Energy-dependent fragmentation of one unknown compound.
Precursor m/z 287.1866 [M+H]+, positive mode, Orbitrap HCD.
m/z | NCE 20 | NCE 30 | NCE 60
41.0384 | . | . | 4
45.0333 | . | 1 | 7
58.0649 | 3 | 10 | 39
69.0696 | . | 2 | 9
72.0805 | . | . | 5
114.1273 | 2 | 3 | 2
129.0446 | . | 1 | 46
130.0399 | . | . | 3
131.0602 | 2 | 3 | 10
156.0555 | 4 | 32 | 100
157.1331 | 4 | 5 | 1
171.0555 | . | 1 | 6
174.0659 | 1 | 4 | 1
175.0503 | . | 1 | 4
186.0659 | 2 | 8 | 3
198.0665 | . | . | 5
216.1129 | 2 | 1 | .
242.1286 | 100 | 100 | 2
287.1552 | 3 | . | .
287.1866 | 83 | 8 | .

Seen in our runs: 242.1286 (C14H16N3O+) tops the low-energy scan, 156.0555 (C9H6N3+) tops the high-energy scan.
fragments	242.1286 C14H16N3O+; 156.0555 C9H6N3+; 129.0446 C8H5N2+; 58.0649 C3H8N+
formula	C16H22N4O
smiles	n1ncc2ccccc2c1C(=O)NC(CN(C)C)C(C)C
